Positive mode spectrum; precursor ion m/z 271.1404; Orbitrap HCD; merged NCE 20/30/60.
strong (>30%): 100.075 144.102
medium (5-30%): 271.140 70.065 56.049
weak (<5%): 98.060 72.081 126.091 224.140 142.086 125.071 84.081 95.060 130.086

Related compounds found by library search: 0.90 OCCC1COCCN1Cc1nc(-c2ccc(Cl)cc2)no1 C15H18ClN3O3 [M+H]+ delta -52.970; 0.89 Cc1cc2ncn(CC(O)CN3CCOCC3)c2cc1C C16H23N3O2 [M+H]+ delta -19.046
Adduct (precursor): [M+H]+
What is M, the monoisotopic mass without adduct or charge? 270.1328
Formula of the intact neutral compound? C11H18N4O4
Peak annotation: 144.102 C7H14NO2+; 100.075 C5H10NO+; 98.060 C5H8NO+; 70.065 C4H8N+; 56.049 C3H6N+
Characteristic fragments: 100.075 = methylene-morpholinium
What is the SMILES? C1CN(CC(O)Cn2c([N+](=O)[O-])cnc2C)CCO1
Q: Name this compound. Morinidazole (R enantiomer)
